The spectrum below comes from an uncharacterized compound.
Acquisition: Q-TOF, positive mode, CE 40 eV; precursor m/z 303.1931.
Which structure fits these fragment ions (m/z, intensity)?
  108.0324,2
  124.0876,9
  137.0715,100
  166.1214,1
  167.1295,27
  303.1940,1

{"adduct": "[M+H]+", "formula": "C15H22N6O", "name": "5-[3-(propan-2-yl)-5H,6H,7H,8H-[1,2,4]triazolo[4,3-a]pyrazine-7-carbonyl]-3-propyl-1H-pyrazole", "smiles": "CCCc1cc(C(=O)N2CCn3c(nnc3C(C)C)C2)[nH]n1"}
